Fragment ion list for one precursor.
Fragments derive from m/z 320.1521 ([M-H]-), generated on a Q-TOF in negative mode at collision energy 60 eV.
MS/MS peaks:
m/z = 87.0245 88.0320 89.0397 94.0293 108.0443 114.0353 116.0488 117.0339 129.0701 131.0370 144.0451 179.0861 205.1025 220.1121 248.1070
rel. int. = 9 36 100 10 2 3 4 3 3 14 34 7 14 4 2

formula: C18H19N5O
smiles: Cc1ccc(CN(C)C(=O)c2ccc(-c3nnn[nH]3)cc2)c(C)c1
name: N-[(2,4-dimethylphenyl)methyl]-N-methyl-4-(1H-1,2,3,4-tetrazol-5-yl)benzamide
